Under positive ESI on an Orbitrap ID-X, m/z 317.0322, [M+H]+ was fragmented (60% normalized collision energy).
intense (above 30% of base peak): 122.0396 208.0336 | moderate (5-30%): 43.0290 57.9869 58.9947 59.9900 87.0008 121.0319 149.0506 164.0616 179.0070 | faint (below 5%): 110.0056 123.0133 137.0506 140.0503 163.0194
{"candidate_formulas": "C14H9FN4S2 (-1.1 ppm), C12H13Cl2F3O2 (+1.4 ppm), C9HF5N8 (+1.6 ppm), C10H6F2N4O6 (-2.0 ppm), C9H10ClN6O3P (+2.8 ppm); 40 CHNOPSFCl formulas within 5 ppm", "formula": "C14H9FN4S2", "rdbe": "12", "smiles": "Fc1ccc(-c2nnc3n2N=C(c2cccs2)CS3)cc1"}
